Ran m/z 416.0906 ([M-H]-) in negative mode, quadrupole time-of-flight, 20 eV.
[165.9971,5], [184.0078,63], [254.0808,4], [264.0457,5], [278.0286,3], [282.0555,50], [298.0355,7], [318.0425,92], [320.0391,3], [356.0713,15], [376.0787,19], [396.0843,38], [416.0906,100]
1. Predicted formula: C17H18F3N3O4S
2. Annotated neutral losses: FH (hydrogen fluoride) to 396.0843
3. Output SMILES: c1ccc(S(=O)(=O)N2CCNC(=O)C2)cc1C(=O)NC(CC#C)CC(F)(F)F
